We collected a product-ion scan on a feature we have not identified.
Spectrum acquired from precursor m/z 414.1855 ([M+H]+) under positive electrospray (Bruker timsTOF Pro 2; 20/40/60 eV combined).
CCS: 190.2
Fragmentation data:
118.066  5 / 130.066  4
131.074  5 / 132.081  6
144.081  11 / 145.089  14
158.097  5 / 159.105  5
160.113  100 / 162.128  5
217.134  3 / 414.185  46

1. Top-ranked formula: C22H27N3O3S
2. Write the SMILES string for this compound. CN(C)c1ccc(C2(C(=O)N3CCN(S(C)(=O)=O)c4ccccc4C3)CC2)cc1
3. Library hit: 4-[1-(1-methanesulfonyl-2,3,4,5-tetrahydro-1H-1,4-benzodiazepine-4-carbonyl)cyclopropyl]-N,N-dimethylaniline
